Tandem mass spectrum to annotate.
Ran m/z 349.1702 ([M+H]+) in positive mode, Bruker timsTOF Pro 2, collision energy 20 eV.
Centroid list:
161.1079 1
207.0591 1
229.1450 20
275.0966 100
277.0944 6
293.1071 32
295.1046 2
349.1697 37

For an [M+H]+ ion, the uncharged species has mass 349.1702 - 1.0073 = 348.1629 Da.
55 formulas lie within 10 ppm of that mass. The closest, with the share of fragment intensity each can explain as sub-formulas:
C17H24N4O2S +2.7 ppm, 95%
C15H26FN2O4P +4.3 ppm, 95%
C12H25ClN8S +5.1 ppm, 95%
C19H25ClN2O2 +7.1 ppm, 95%
C10H21FN10OS +7.1 ppm, 95%
No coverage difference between C17H24N4O2S and C12H25ClN8S was observed; formula = C17H24N4O2S (+2.7 ppm, RDBE 8).
Working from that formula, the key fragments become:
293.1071 C13H17N4O2S+, loss of butene (C4H8)
275.0966 C13H15N4OS+, loss of C4H10O
229.1450 C13H17N4+, loss of C4H8O2S
The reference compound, CC(C)(C)S(=O)(=O)c1ccc(N2CCC(n3cccn3)CC2)cn1, has the formula C17H24N4O2S.
